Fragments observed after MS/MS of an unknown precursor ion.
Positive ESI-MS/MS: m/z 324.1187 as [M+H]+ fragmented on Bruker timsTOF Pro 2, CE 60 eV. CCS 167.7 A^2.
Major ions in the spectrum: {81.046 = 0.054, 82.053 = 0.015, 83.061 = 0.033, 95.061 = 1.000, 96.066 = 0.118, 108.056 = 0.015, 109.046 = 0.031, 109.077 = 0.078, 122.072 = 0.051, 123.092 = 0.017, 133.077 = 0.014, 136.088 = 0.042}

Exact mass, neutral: 323.1104
Which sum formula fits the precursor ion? C15H19FN3O2S+
MS2 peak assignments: 122.072 C6H8N3+, 109.046 C7H6F+, 83.061 C4H7N2+
What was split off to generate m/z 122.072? C9H11FO2S
Telltale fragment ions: 109.046 = fluorobenzyl
Top-ranked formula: C15H18FN3O2S
Elucidated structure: Cc1cc(F)ccc1S(=O)(=O)N(Cc1nccn1C)C1CC1
